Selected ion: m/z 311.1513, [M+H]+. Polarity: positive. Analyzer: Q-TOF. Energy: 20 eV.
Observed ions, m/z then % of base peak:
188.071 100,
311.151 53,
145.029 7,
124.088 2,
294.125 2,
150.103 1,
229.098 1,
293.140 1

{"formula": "C17H18N4O2", "smiles": "c1ccc2occ(C(=O)N3CCNCC3c3cnn(C)c3)c2c1"}
